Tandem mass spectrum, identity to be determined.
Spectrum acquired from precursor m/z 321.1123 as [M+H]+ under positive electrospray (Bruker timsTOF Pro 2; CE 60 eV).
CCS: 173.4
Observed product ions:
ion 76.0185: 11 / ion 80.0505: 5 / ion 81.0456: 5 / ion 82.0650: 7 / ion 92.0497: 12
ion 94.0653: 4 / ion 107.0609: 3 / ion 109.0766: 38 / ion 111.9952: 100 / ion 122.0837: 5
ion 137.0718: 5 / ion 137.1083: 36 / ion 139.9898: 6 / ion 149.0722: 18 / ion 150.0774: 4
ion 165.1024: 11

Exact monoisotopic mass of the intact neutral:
320.1040
Can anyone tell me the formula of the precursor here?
C15H18ClN4O2+
m/z 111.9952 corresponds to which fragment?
C5H3ClN+
Loss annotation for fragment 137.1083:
C7H5ClN2O2
Which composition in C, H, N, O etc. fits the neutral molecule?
C15H17ClN4O2
Write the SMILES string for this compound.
CCc1n[nH]c(=O)c(CNC(=O)c2ncccc2Cl)c1CC
